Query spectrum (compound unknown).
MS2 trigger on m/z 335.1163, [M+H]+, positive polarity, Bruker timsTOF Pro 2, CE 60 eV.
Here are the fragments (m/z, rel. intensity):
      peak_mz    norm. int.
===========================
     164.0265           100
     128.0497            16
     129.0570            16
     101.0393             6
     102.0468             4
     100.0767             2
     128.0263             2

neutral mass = 334.1084
precursor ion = C17H20ClN2O3+
fragments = 164.0265 C9H7ClN+; 129.0570 C9H7N+; 128.0497 C9H6N+; 101.0393 C8H5+
diagnostic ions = 100.0767 = methylene-morpholinium
formula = C17H19ClN2O3
rdbe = 9
groups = amide, benzene ring, indole, morpholine, aryl chloride
smiles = O=C(Cc1c[nH]c2cccc(Cl)c12)N1CCOC2COCCC21
